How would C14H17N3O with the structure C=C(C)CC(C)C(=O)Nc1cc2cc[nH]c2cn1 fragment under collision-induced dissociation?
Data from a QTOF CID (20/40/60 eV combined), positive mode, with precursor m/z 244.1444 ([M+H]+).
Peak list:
weak (up to 5%) | 77.039 [C6H5+]; 91.055 [C7H7+]; 93.070 [C7H9+]; 210.103 [C13H12N3+]; 211.110 [C13H13N3+]
medium (5 to 30%) | 83.086 [C6H11+]; 90.034 [C6H4N+]; 106.053; 107.061; 133.064; 160.051 [C8H6N3O+]
strong (over 30%) | 117.045 [C7H5N2+]; 134.072 [C7H8N3+]; 144.056 [C8H6N3+]; 226.134 [C14H16N3+]; 244.145 [C14H18N3O+]
